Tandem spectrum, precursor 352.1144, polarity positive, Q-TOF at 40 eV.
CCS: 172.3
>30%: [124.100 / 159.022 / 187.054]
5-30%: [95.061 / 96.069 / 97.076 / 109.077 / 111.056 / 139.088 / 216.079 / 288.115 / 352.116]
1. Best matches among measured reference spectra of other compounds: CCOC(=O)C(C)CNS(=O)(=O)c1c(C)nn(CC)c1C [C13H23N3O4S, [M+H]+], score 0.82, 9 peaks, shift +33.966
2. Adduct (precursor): [M+H]+
3. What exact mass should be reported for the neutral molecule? 351.1064
4. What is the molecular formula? C13H19F2N3O4S
5. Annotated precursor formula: C13H20F2N3O4S+
6. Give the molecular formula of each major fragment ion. 187.054 C7H11N2O2S+; 159.022 C5H7N2O2S+; 124.100 C7H12N2+; 97.076 C5H9N2+; 96.069 C5H8N2+
7. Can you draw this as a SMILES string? CCn1nc(C)c(S(=O)(=O)N2CCC(C(=O)O)C(F)(F)C2)c1C
8. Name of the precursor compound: 1-[(1-ethyl-3,5-dimethyl-1H-pyrazol-4-yl)sulfonyl]-3,3-difluoropiperidine-4-carboxylic acid
